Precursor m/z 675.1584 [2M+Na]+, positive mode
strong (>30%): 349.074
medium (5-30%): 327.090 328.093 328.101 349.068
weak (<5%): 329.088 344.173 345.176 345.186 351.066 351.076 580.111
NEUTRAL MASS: 326.0837
FORMULA: C16H14N4O2S
PRECURSOR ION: C32H28N8NaO4S2+
INSTRUMENT: Bruker timsTOF Pro 2
COLLISION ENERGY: 20 eV
CCS: 249.8
